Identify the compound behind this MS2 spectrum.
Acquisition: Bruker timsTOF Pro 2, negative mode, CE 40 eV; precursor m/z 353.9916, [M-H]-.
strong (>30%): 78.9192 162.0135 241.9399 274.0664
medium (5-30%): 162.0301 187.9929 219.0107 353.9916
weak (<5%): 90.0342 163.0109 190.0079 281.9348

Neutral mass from [M-H]-: 353.9916 + 1.0073 = 354.9989 Da.
Elemental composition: C13H14BrN3O2S, -0.4 ppm, RDBE 8.
My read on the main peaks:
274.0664 C13H12N3O2S-, loss of hydrogen bromide (BrH)
241.9399 C7H5BrN3S-, loss of C6H8O2
219.0107 C9H5N3O2S-, loss of C4H8Br
162.0135 C7H4N3S-, loss of C6H9BrO2
78.9192 Br-, loss of C13H13N3O2S; bromide
Conclusion: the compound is O=C(COCC1CC1)Nc1cc(-c2ccc(Br)s2)n[nH]1, formula C13H14BrN3O2S.
